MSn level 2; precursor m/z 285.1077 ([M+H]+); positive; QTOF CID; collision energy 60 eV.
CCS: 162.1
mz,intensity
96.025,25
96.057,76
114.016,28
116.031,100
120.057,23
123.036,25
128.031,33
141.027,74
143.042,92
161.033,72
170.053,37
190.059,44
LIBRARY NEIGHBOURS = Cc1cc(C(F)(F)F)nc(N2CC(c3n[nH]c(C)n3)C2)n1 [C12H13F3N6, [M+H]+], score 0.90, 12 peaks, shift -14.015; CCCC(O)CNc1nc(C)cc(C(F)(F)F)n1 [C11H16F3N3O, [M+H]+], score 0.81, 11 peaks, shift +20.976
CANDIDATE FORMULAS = C13H14F6 (+1.6 ppm), C11H11F3N6 (+2.4 ppm), C13H17FN2O2S (+3.3 ppm), C15H18ClFO2 (+8.8 ppm); 32 CHNOPSFCl formulas within 10 ppm
FORMULA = C11H11F3N6
GROUPS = pyrimidine, trifluoromethyl
SMILES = Cc1cc(C(F)(F)F)nc(N2CC(c3nc[nH]n3)C2)n1
NAME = 4-methyl-2-[3-(1H-1,2,4-triazol-3-yl)azetidin-1-yl]-6-(trifluoromethyl)pyrimidine
